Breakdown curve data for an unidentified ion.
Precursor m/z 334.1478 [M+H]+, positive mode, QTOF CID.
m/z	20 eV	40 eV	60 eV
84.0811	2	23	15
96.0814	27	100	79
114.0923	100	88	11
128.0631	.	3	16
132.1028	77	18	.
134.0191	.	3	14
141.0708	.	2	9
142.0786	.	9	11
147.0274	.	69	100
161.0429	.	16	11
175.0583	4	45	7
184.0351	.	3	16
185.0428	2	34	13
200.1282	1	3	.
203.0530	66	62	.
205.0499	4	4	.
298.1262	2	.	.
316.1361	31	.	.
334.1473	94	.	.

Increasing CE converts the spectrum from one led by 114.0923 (C6H12NO+) to one led by 147.0274 (C9H7S+).
1. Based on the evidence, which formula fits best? C18H23NO3S
2. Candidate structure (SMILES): O=C(CCCc1csc2ccccc12)N1CCCC(O)(CO)C1
